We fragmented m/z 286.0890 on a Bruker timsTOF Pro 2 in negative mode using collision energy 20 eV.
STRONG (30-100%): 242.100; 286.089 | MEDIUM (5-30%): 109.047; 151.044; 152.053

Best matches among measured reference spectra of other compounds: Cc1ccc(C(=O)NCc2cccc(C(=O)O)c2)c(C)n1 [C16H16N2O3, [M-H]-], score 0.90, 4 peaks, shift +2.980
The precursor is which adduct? [M-H]-
Chemical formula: C16H14FNO3
Fragment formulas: 242.100 C15H13FNO-; 152.053 C8H7FNO-; 151.044 C8H6FNO-
Can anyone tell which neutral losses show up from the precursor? CO2 (carbon dioxide) to 242.100
Double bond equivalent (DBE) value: 10
Resolved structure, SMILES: c1ccc(C(=O)O)cc1CNC(=O)c1ccc(C)c(F)c1
